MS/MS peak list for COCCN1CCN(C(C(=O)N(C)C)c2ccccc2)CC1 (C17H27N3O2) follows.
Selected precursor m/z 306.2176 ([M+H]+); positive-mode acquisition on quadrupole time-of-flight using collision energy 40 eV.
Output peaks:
STRONG, > 30 %: 134.097 [C9H12N+] 142.111 [C7H14N2O+] | MEDIUM, 5–30 %: 91.055 [C7H7+] 97.077 [C5H9N2+] 99.092 [C5H11N2+] 114.092 [C6H12NO+] 233.166 [C14H21N2O+] | WEAK, ≤ 5 %: 84.069 [C4H8N2+] 100.076 [C5H10NO+] 105.071 118.066 [C8H8N+] 132.081 [C9H10N+] 146.097 [C10H12N+] 174.116 [C11H14N2+] 190.124 [C12H16NO+]
Collision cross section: 173.7
